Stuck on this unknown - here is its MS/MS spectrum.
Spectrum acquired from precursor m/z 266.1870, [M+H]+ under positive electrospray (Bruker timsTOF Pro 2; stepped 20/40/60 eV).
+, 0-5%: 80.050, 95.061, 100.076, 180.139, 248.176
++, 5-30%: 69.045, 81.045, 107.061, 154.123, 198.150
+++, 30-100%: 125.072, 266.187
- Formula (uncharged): C14H23N3O2
- 2D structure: OC(CN1CCOC2CCCCC21)Cn1cccn1
